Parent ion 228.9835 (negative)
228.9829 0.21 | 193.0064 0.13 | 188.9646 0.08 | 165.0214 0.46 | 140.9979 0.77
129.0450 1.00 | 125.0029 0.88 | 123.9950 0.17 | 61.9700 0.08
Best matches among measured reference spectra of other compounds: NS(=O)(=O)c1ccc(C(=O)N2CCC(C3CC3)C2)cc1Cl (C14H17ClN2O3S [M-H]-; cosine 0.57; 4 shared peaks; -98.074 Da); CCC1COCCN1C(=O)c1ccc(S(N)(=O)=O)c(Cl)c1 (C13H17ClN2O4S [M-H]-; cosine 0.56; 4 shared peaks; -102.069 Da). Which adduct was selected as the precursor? [M-H]-. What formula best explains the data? C8H7ClN2O2S. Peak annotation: 193.0064 C8H5N2O2S-; 188.9646 C6H4ClNO2S-; 165.0214 C8H6ClN2-; 129.0450 C8H5N2-; 125.0029 C6H4ClN-; 123.9950 C6H3ClN-; 61.9700 NOS-. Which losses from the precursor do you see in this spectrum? ClH (hydrogen chloride) to 193.0064; O2S (sulfur dioxide) to 165.0214. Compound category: Thiadiazines / Benzothiadiazines. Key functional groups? aniline nitrogen; sulfonamide; benzene ring; aryl chloride. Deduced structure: CC1=NS(=O)(=O)c2cc(Cl)ccc2N1. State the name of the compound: diazoxide. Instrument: Orbitrap ID-X. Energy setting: NCE 60%.
